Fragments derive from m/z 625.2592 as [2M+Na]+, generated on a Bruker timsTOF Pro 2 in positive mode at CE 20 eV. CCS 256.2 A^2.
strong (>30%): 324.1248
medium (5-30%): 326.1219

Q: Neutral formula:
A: C14H23NO4S
Q: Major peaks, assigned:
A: 324.1248 C14H23NNaO4S+
